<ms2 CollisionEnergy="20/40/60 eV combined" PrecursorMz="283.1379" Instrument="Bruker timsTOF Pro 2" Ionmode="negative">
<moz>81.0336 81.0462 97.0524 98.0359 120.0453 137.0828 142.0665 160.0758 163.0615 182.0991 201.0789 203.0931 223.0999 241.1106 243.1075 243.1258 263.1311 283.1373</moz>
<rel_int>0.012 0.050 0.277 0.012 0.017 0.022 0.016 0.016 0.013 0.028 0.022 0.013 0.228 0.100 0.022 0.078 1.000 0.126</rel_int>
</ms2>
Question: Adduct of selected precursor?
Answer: [M-H]-
Question: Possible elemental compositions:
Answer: C13H18F2N4O (+1.1 ppm), C11H24O8 (-6.8 ppm), C8H21FN6O2S (+7.4 ppm); 19 CHNOPSFCl formulas within 10 ppm
Question: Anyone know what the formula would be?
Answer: C13H18F2N4O
Question: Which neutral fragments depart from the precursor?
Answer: FH (hydrogen fluoride) to 263.1311
Question: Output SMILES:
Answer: O=C(NCc1nncn1C1CC1)C1CCCC(F)(F)C1
Question: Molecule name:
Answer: N-[(4-cyclopropyl-4H-1,2,4-triazol-3-yl)methyl]-3,3-difluorocyclohexane-1-carboxamide
